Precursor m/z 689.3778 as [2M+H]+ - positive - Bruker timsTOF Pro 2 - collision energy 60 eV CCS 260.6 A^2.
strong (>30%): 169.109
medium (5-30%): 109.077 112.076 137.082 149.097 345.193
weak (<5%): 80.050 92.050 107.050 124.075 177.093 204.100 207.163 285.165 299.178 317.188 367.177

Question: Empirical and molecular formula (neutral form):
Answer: C18H24N4O3
Question: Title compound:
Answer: 1-[(3S,4S)-3-methoxy-4-(1H-1,2,3-triazol-4-yl)pyrrolidin-1-yl]-2-(3-propoxyphenyl)ethan-1-one
Question: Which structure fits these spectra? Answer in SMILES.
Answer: CCCOc1cccc(CC(=O)N2CC(OC)C(c3c[nH]nn3)C2)c1
